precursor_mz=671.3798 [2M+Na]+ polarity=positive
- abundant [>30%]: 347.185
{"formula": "C19H24N4O", "precursor_ion": "C38H48N8NaO2+", "instrument": "Bruker timsTOF Pro 2", "collision_energy": "stepped 20/40/60 eV", "ccs": "244.6"}
